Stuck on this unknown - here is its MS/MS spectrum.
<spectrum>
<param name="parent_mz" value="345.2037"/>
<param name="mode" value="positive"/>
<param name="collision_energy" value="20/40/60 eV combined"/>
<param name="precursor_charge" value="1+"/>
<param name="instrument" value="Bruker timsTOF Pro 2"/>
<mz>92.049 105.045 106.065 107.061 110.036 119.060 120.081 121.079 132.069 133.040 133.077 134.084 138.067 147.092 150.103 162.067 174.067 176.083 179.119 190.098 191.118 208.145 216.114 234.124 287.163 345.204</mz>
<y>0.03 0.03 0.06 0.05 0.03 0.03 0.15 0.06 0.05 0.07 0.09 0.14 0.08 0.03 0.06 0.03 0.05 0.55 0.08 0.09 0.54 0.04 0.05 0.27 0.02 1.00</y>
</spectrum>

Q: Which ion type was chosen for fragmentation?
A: [M+H]+
Q: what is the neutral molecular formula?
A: C17H24N6O2
Q: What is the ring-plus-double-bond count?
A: 9
Q: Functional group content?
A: aniline nitrogen; urea; pyridine; morpholine; pyrazole
Q: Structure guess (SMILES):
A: CCn1cc(NC(=O)NCc2ccc(N3CCOC(C)C3)nc2)cn1
